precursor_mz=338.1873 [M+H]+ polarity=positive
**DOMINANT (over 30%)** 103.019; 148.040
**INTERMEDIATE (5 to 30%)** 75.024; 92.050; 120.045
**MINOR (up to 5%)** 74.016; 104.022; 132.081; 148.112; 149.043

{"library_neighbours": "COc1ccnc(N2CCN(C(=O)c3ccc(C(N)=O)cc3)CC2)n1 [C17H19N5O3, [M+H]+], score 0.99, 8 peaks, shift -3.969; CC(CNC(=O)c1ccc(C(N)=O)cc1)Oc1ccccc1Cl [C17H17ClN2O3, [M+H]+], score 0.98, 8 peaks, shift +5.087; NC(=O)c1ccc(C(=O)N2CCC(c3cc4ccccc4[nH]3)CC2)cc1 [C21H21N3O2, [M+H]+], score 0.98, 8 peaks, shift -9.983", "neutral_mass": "337.1790", "formula": "C20H23N3O2", "smiles": "Cc1cccc(N2CCN(C(=O)c3ccc(C(N)=O)cc3)CC2)c1C", "instrument": "Bruker timsTOF Pro 2", "collision_energy": "60 eV", "ccs": "191.6"}
